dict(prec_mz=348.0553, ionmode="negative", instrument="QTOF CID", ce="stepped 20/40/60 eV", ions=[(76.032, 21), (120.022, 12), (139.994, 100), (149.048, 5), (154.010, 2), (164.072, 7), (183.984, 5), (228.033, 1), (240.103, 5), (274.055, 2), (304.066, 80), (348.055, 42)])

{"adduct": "[M-H]-", "candidate_formulas": "C16H15NO6S (+1.6 ppm), C17H11N5O2S (-2.2 ppm), C12H9ClFN9O (+6.6 ppm), C15H16N3O3PS (-6.9 ppm), C10H19ClF2N3O2PS (+9.6 ppm); 104 CHNOPSFCl formulas within 10 ppm", "formula": "C16H15NO6S", "precursor_ion": "C16H14NO6S-", "fragments": "304.066 C15H14NO4S-, 139.994 C6H4O2S-, 76.032 C6H4-", "neutral_losses": "CO2 (carbon dioxide) to 304.066", "smiles": "c1cc2c(cc1OC)N(S(=O)(=O)c1ccc(C(=O)O)cc1)CCO2"}
